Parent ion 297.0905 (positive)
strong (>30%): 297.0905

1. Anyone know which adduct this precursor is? [M+H]+
2. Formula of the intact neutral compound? C16H13ClN4
3. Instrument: Orbitrap ID-X
4. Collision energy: 20% (normalized)
